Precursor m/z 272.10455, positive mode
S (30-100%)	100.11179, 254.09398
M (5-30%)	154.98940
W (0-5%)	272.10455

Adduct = [M+H]+
Candidate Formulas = C13H18ClNO3 (-0.9 ppm), C8H19Cl2N5O (+2.2 ppm), C6H18ClN7OS (-3.4 ppm); 13 CHNOPSFCl formulas within 5 ppm
Formula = C13H18ClNO3
Fragments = 254.09398 C13H17ClNO2+, 154.98940 C7H4ClO2+, 100.11179 C6H14N+
Groups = amide, phenol, alcohol, benzene ring, aryl chloride
Smiles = CCN(CC(C)(C)O)C(=O)c1cc(Cl)ccc1O
Instrument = Orbitrap ID-X
Collision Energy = 15% (normalized)
